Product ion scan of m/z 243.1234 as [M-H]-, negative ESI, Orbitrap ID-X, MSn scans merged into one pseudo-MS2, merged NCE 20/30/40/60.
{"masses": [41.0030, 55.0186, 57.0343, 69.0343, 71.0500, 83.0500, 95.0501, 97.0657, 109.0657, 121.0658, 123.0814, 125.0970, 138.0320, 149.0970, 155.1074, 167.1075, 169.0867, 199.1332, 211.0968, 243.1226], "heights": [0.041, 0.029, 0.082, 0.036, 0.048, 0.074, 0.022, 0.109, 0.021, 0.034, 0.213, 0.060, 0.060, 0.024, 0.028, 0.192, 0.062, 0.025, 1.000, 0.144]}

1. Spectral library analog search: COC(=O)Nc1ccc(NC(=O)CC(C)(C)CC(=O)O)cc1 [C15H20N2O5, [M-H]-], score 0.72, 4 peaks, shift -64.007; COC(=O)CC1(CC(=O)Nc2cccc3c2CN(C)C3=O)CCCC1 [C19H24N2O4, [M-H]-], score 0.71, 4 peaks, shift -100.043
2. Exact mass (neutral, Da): 244.1311
3. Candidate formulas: C12H20O5 (-1.6 ppm), C8H16F4N4 (-1.8 ppm), C13H21FOS (+3.9 ppm)
4. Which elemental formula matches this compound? C12H20O5
5. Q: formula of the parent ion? C12H19O5-
6. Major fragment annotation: 211.0968 C11H15O4-; 167.1075 C10H15O2-; 123.0814 C8H11O-; 97.0657 C6H9O-; 57.0343 C3H5O-
7. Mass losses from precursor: CH4O (methanol) to 211.0968
8. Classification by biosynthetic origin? Fatty acids / Fatty Acids and Conjugates / Hydroxy fatty acids
9. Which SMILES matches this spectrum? C=C(C(=O)O)C(CCCCC(C)O)C(=O)OC
10. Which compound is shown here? 8-hydroxy-3-methoxycarbonyl-2-methylidenenonanoic acid
11. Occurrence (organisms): Apiospora montagnei
